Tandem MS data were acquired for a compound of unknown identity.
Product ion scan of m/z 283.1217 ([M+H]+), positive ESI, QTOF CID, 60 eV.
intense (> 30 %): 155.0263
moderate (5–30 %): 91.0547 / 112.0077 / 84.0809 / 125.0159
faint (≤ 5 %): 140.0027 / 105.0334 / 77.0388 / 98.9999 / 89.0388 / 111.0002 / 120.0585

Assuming [M+H]+, subtracting the adduct gives 283.1217 - 1.0073 = 282.1144 Da for the neutral.
Accurate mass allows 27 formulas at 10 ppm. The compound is C14H19ClN2O2 (+3.3 ppm, 6 rings plus double bonds).
Interpretation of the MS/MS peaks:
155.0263 C8H8ClO+, loss of C6H12N2O
140.0027 C7H5ClO+, loss of C7H15N2O
125.0159 C7H6Cl+, loss of C7H14N2O2; chlorobenzyl
112.0077 C6H5Cl+, loss of C8H15N2O2
105.0334 C7H5O+, loss of C7H15ClN2O
98.9999 C5H4Cl+, loss of C9H16N2O2
91.0547 C7H7+, loss of C7H13ClN2O2; benzyl/tropylium
84.0809 C5H10N+, loss of C9H10ClNO2
77.0388 C6H5+, loss of C8H15ClN2O2; phenyl
The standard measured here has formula C14H19ClN2O2 and structure COc1ccc(CC(=O)N2CCCC2CN)c(Cl)c1.
